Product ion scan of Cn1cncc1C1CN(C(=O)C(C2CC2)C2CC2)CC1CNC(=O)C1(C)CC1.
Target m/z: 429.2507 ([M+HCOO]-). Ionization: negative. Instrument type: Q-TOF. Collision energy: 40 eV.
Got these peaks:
98.0604	46% "C5H8NO-"
138.0923	100% "C8H12NO-"
244.1450	37% "C14H18N3O-"
261.1731	6% "C14H21N4O-"
284.1766	42% "C17H22N3O-"
383.2456	49% "C22H31N4O2-"
Ion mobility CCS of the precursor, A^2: 207.2
